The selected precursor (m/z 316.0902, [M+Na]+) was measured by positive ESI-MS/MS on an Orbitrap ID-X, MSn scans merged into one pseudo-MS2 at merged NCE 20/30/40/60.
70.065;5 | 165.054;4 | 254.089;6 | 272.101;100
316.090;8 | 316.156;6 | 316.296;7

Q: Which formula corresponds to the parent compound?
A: C13H15N3O5
Q: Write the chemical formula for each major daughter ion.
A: 272.101 C12H15N3NaO3+, 254.089 C12H13N3NaO2+, 70.065 C4H8N+
Q: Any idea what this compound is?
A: 3-[[1-(2-carbamoylanilino)-1-oxopropan-2-yl]amino]-3-oxopropanoic acid
Q: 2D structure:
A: CC(NC(=O)CC(=O)O)C(=O)Nc1ccccc1C(N)=O
Q: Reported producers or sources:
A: Penicillium chrysogenum
